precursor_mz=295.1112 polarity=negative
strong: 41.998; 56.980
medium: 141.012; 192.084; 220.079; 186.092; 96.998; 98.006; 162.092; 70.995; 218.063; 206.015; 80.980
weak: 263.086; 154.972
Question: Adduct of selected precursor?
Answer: [M-H]-
Question: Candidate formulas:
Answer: C9H21ClN6OS (-0.4 ppm), C16H21ClO3 (+1.9 ppm), C13H22ClFO4 (-2.0 ppm), C14H20N2O3S (-3.3 ppm), C12H19F3N2OS (+4.9 ppm); 17 CHNOPSFCl formulas within 5 ppm
Question: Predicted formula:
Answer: C14H20N2O3S
Question: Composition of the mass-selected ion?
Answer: C14H19N2O3S-
Question: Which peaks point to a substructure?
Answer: 41.998 = cyanate
Question: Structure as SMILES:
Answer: COC1(C(=O)Nc2csc(C(N)=O)c2)CCCCCC1
Question: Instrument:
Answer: Orbitrap ID-X
Question: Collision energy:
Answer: NCE 60%
